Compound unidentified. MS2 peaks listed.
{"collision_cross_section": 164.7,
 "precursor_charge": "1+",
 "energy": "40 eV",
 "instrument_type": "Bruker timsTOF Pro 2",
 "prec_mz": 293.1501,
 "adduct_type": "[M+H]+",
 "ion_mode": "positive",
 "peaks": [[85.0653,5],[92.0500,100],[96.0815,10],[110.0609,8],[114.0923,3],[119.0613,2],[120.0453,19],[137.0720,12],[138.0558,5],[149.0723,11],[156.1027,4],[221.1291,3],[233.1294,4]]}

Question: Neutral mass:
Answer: 292.1423
Question: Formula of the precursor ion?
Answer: C15H21N2O4+
Question: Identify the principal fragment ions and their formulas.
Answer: 137.0720 C7H9N2O+; 120.0453 C7H6NO+; 92.0500 C6H6N+
Question: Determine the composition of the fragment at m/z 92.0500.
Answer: C6H6N+
Question: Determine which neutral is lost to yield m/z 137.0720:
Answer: C8H12O3
Question: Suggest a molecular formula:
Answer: C15H20N2O4
Question: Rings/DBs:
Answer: 7
Question: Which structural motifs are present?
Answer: carboxylic acid; amide; pyridine
Question: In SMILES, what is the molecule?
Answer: Cc1cccc(C(=O)N(CCC(=O)O)CC2CCCO2)n1
